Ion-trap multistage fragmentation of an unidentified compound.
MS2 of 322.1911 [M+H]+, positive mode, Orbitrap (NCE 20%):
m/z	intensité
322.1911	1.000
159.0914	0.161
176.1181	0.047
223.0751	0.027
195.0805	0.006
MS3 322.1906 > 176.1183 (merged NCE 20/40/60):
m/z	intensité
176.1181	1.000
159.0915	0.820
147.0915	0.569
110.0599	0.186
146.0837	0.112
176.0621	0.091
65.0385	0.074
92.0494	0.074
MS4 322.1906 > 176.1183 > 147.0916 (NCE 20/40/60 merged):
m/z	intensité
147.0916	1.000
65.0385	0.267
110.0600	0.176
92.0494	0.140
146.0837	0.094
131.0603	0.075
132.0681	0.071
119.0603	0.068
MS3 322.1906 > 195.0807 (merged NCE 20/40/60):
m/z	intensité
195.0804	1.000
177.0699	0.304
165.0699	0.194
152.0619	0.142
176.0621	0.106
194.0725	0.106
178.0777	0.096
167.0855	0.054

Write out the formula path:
C20H24N3O+ -(C10H10O)-> C10H14N3+ -(CH3N)-> C9H11N2+
1. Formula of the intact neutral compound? C20H23N3O
2. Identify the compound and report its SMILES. Cc1cccn2cc(CCNC(=O)CCCc3ccccc3)nc12
